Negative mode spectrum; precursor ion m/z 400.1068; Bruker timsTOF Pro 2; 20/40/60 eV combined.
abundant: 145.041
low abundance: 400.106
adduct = [M-H]-
neutral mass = 401.1142
formula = C20H20ClN3O4
smiles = c1ccc(-c2nc(C(C)NC(=O)c3cc(Cl)c(OCC)c(OC)c3)no2)cc1
